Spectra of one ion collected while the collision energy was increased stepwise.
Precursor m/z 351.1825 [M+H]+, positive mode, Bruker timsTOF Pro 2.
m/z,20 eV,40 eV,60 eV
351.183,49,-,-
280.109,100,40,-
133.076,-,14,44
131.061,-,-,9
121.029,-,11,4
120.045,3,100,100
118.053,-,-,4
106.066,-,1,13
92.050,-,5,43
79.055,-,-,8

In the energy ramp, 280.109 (C16H14N3O2+) starts as the base peak and 120.045 (C7H6NO+) ends as it.
Q: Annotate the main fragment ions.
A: 280.109 C16H14N3O2+; 133.076 C8H9N2+; 120.045 C7H6NO+; 106.066 C7H8N+; 92.050 C6H6N+
Q: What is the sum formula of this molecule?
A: C20H22N4O2
Q: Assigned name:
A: N-[4-(pyrrolidine-1-carbonyl)phenyl]-5,6,7,8-tetrahydroquinazoline-6-carboxamide
Q: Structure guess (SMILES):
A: O=C(Nc1ccc(C(=O)N2CCCC2)cc1)C1CCc2ncncc2C1
